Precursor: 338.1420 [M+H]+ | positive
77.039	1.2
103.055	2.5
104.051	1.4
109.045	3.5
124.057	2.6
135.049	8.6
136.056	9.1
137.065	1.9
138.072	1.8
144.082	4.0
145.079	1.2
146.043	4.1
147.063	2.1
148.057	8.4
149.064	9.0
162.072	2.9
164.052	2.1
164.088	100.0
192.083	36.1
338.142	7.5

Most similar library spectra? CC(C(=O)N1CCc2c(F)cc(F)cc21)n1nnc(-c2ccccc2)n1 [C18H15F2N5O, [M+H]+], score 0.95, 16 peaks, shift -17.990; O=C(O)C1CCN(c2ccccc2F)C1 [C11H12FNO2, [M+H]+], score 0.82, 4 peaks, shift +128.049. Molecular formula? C18H16FN5O. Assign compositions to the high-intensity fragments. 192.083 C11H11FNO+, 164.088 C10H11FN+, 136.056 C8H7FN+. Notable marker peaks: 109.045 = fluorobenzyl. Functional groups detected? amide, benzene ring, aryl fluoride. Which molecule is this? 1-(6-fluoro-2,3-dihydro-1H-indol-1-yl)-2-(5-phenyl-2H-1,2,3,4-tetrazol-2-yl)propan-1-one. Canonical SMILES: CC(C(=O)N1CCc2ccc(F)cc21)n1nnc(-c2ccccc2)n1. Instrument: Bruker timsTOF Pro 2. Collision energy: stepped 20/40/60 eV. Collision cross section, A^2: 183.3.
